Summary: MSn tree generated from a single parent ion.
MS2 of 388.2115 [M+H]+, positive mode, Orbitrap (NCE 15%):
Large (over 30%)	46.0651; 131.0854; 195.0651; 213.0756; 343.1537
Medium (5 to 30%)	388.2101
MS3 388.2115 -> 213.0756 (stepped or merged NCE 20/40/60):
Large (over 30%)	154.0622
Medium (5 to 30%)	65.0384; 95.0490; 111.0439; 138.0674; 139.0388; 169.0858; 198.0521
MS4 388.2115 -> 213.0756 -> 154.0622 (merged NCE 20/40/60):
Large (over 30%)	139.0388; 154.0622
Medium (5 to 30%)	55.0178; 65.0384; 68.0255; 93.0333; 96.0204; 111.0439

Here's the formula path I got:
C22H30NO5+ -(C12H17N)-> C10H13O5+ -(C2H3O2)-> C8H10O3+
Assigned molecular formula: C22H29NO5. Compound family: Benzene and substituted derivatives / Benzoic acids and derivatives. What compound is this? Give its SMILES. CCC(COC(=O)c1cc(OC)c(OC)c(OC)c1)(c1ccccc1)N(C)C.
